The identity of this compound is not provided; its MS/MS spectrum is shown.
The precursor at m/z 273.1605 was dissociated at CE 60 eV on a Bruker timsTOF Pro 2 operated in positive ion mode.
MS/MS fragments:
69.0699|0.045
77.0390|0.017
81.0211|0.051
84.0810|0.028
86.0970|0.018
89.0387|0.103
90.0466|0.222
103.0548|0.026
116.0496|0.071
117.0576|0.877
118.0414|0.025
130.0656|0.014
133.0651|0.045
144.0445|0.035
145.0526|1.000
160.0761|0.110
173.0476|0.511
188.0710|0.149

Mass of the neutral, [M+H]+ basis: 273.1605 - 1.0073 = 272.1532 Da
Within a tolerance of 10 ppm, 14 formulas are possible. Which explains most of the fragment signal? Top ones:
C9H20N8S +0.2 ppm, 40%
C16H20N2O2 +2.7 ppm, 100%
C9H17FN8O +8.4 ppm, 77%
The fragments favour C16H20N2O2 (+2.7 ppm; RDBE 8).
Key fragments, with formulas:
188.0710 C11H10NO2+, loss of piperidine (C5H11N)
173.0476 C10H7NO2+, loss of C6H14N
160.0761 C10H10NO+, loss of C6H11NO
145.0526 C9H7NO+, loss of C7H14NO
117.0576 C8H7N+, loss of C8H14NO2
116.0496 C8H6N+, loss of C8H15NO2
81.0211 C4H3NO+, loss of C12H18NO
Structural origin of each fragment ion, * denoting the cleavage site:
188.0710 *C(=O)c1c(C)[nH]c2ccc(OC)cc12
160.0761 *c1c(C)[nH]c2ccc(OC)cc12
Hence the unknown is COc1ccc2[nH]c(C)c(C(=O)N3CCCCC3)c2c1, corresponding to C16H20N2O2.
